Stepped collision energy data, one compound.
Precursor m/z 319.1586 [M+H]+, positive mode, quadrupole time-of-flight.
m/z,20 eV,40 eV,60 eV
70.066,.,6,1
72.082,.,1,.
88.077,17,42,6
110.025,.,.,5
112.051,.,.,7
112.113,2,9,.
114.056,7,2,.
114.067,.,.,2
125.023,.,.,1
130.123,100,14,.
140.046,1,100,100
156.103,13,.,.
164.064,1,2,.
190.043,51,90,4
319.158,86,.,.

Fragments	190.043 C6H6F2N3O2+, 156.103 C8H14NO2+, 130.123 C7H16NO+, 88.077 C4H10NO+
Formula	C13H20F2N4O3
Smiles	N(C(=O)N1CCC(C)OC(C)C1)c1cc(OC(F)F)n(C)n1
